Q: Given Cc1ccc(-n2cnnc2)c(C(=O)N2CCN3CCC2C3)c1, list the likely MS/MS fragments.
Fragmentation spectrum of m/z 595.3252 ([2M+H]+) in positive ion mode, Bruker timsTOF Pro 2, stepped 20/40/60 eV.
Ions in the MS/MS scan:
113.108  2 = C6H13N2+ | 186.067  12 = C10H8N3O+ | 298.167  100 = C16H20N5O+
Ion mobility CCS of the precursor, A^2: 244.5
